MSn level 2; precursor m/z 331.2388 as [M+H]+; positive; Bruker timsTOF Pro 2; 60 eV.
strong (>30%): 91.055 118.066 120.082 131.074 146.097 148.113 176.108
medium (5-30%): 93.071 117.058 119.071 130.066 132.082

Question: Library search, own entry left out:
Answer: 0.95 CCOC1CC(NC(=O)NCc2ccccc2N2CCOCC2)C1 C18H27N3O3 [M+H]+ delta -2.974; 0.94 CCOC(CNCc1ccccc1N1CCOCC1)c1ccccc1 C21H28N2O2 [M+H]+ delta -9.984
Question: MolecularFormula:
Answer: C20H30N2O2
Question: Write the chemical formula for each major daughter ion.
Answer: 120.082 C8H10N+, 118.066 C8H8N+, 91.055 C7H7+
Question: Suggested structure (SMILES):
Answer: C1(CCC(=O)NCc2ccccc2N2CCOCC2)CCCCC1
